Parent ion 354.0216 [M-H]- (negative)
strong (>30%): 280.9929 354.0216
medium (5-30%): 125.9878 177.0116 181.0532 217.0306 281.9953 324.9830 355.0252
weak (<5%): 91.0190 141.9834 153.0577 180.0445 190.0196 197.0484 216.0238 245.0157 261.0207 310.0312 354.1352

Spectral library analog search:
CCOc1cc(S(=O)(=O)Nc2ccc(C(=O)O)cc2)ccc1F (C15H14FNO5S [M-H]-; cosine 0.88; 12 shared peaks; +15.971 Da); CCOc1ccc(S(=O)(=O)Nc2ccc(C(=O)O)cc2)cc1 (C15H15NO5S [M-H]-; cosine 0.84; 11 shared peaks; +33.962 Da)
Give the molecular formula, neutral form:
C15H14ClNO5S
Which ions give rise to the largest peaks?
324.9830 C13H8ClNO5S-; 261.0207 C13H9O4S-; 245.0157 C12H7NO3S-
Substructure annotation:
carboxylic acid; aniline nitrogen; sulfonamide; benzene ring; aryl chloride
Which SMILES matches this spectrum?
CCOc1cc(S(=O)(=O)Nc2ccc(C(=O)O)cc2)ccc1Cl
What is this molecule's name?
4-(4-chloro-3-ethoxybenzenesulfonamido)benzoic acid
MS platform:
Bruker timsTOF Pro 2
Collision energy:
20/40/60 eV combined
Collision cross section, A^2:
180.9
